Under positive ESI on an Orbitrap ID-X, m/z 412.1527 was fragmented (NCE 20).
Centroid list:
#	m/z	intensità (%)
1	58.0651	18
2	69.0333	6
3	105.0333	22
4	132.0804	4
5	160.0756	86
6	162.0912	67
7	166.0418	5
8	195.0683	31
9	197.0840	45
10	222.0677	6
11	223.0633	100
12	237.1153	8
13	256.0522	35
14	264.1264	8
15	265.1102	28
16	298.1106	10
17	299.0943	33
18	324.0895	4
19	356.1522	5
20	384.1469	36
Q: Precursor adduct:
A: [M+H]+
Q: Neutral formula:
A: C21H22ClN5O2
Q: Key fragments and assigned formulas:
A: 265.1102 C14H18ClN2O+, 223.0633 C11H12ClN2O+, 197.0840 C10H14ClN2+, 195.0683 C10H12ClN2+, 58.0651 C3H8N+
Q: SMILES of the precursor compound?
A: CCC(C(=O)N1CCN(c2cccc(Cl)c2)CC1)n1nnc2ccccc2c1=O
